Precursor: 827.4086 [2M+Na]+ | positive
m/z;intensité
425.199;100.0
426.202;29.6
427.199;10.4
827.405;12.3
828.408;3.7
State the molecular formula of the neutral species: C21H30N4O2S. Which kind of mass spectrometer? Bruker timsTOF Pro 2. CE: 20 eV. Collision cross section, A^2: 292.4.
